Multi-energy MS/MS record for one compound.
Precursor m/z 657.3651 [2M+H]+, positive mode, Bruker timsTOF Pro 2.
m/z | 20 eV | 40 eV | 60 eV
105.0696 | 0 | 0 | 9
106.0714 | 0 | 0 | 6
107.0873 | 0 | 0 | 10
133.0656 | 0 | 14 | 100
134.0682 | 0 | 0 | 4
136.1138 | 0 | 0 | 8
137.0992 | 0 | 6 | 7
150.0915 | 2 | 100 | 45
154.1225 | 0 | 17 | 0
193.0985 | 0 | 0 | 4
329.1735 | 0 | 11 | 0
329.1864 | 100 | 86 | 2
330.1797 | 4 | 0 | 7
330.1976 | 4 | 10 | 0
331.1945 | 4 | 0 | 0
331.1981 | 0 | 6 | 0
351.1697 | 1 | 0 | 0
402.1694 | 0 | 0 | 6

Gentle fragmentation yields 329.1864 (C19H25N2O3+) as the main ion, while stronger fragmentation makes 133.0656 (C9H9O+) the main ion.
fragments	329.1864 C19H25N2O3+; 154.1225 C9H16NO+; 150.0915 C9H12NO+; 133.0656 C9H9O+
formula	C19H24N2O3
smiles	O=C(NC1COc2ccccc2C1)NC1C2CCOC2C12CCC2
name	1-(3,4-dihydro-2H-1-benzopyran-3-yl)-3-{4-oxaspiro[bicyclo[3.2.0]heptane-6,1'-cyclobutan]-7-yl}urea
